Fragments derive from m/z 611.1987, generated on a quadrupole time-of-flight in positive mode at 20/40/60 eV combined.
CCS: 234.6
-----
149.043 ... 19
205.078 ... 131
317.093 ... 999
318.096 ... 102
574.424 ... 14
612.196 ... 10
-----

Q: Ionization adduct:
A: [2M+Na]+
Q: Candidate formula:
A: C14H18N2O3S
Q: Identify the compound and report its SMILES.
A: Cc1csc(C2CCN(C(=O)C3(C(=O)O)CC3)CC2)n1
